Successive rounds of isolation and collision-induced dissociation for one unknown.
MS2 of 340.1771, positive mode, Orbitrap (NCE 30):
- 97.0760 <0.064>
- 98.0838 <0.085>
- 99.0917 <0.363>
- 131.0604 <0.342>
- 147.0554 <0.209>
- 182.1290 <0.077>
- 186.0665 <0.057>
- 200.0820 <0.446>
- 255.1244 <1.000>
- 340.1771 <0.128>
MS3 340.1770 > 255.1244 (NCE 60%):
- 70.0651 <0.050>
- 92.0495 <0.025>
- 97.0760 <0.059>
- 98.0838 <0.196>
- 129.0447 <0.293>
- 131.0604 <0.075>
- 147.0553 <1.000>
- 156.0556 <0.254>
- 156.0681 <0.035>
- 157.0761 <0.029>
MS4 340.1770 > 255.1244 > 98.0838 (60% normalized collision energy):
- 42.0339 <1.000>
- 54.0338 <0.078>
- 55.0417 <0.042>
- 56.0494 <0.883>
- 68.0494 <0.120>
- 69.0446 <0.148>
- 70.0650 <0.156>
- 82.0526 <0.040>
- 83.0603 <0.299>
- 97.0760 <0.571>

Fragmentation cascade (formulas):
C18H22N5O2+ -(C4H7NO)-> C14H15N4O+ -(C9H5N2O)-> C5H10N2+
Which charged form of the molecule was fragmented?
[M+H]+
Predicted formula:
C18H21N5O2
Give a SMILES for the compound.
C=CCNC(=O)CN1CCN(C(=O)c2nccc3cccnc23)CC1
